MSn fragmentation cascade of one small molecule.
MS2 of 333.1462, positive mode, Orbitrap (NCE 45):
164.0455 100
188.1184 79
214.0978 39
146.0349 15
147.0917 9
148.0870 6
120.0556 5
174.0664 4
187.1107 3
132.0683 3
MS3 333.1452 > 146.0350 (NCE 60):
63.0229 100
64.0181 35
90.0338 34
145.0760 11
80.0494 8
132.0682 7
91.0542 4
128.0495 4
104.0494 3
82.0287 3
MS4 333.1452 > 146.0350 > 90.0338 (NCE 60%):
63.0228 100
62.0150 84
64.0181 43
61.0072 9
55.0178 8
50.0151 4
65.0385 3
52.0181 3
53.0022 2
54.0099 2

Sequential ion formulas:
C18H17N6O+ -(C11H13N3)-> C7H4N3O+ -(CN2O)-> C6H4N+
adduct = [M+H]+
formula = C18H16N6O
smiles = Cc1cc(C)n(-c2ccc(NC(=O)c3[nH]nc4ncccc34)cc2)n1
